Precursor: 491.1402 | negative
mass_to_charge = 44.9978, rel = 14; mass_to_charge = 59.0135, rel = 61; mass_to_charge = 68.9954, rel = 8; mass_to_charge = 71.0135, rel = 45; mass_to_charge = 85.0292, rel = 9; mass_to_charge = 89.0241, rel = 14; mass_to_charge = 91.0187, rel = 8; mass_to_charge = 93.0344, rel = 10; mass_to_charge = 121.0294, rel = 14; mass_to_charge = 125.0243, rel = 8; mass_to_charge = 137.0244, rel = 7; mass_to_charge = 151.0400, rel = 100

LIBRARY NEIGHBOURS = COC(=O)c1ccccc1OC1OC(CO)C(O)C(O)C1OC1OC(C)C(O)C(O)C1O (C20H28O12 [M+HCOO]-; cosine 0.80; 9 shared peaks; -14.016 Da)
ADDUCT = [M+HCOO]-
CANDIDATE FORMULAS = C13H24F6N4O4S (-0.6 ppm), C19H26O12 (-1.0 ppm), C16H24ClFN8O2S (+1.0 ppm), C15H25ClF6N2O4 (+2.9 ppm); 133 CHNOPSFCl formulas within 5 ppm
FORMULA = C19H26O12
PRECURSOR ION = C20H27O14-
FRAGMENTS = 151.0400 C8H7O3-, 121.0294 C7H5O2-, 93.0344 C6H5O-, 89.0241 C3H5O3-, 85.0292 C4H5O2-, 71.0135 C3H3O2-, 59.0135 C2H3O2-, 44.9978 CHO2-
CLASS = Carbohydrates and carbohydrate conjugates
GROUPS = ester, alcohol, methoxy, glycoside, benzene ring
SMILES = COC(=O)c1ccccc1OC1OC(COC2OCC(O)C(O)C2O)C(O)C(O)C1O
NAME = Gaultherin
INSTRUMENT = Orbitrap ID-X
COLLISION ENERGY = NCE 60%
